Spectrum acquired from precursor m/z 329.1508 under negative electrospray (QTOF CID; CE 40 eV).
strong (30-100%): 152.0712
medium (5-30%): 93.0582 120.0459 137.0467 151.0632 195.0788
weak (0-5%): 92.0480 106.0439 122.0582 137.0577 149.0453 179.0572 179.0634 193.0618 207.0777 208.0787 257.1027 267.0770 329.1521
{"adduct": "[M-H]-", "formula": "C18H22N2O4", "smiles": "COC(=O)c1[nH]c(C)c(C(=O)NCCc2ccccc2OC)c1C"}
